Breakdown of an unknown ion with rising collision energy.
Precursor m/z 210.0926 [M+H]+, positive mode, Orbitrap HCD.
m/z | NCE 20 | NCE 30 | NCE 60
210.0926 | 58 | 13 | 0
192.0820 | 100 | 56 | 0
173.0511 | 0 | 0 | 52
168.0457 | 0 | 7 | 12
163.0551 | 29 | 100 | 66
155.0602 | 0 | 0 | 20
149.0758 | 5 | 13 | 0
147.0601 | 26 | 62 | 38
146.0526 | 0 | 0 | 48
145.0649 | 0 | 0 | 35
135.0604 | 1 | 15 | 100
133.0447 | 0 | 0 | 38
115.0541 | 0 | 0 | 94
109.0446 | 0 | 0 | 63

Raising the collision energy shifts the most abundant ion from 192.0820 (C11H11FNO+) to 135.0604 (C9H8F+).
Q: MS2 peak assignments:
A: 192.0820 C11H11FNO+, 163.0551 C10H8FO+, 149.0758 C10H10F+, 147.0601 C10H8F+, 146.0526 C10H7F+, 145.0649 C10H9O+, 135.0604 C9H8F+, 133.0447 C9H6F+
Q: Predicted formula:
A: C11H12FNO2
Q: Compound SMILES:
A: C(=O)(O)C1CNCC1c1cccc(F)c1
